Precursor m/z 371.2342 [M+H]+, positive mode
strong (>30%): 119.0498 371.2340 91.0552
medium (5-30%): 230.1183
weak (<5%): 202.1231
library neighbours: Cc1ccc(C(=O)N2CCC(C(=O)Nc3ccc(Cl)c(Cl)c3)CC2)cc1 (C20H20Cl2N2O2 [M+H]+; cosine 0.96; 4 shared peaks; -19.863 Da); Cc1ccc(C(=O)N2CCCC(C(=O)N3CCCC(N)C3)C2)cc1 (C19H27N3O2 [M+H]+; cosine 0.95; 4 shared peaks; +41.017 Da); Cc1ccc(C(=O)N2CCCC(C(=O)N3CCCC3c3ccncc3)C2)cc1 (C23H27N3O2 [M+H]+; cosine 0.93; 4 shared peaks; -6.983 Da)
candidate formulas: C15H36ClN4O2P (+1.3 ppm), C20H27FN6 (-3.2 ppm), C14H35ClN6OS (-3.3 ppm), C22H30N2O3 (+3.5 ppm), C19H34N2O3S (-5.6 ppm); 42 CHNOPSFCl formulas within 10 ppm
formula: C22H30N2O3
fragments: 230.1183 C14H16NO2+, 119.0498 C8H7O+, 91.0552 C7H7+
name: 1-(4-methylbenzoyl)-3-[3-(oxolan-3-yl)pyrrolidine-1-carbonyl]piperidine
smiles: Cc1ccc(C(=O)N2CCCC(C(=O)N3CCC(C4CCOC4)C3)C2)cc1
instrument: Bruker timsTOF Pro 2
collision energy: stepped 20/40/60 eV
ccs: 197.2
